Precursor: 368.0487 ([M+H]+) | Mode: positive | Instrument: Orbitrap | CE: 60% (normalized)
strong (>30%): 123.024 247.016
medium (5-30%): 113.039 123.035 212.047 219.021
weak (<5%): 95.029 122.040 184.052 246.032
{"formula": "C20H11ClFNO3", "smiles": "O=C(Nc1ccc2c(=O)c3cccc(Cl)c3oc2c1)c1cccc(F)c1"}
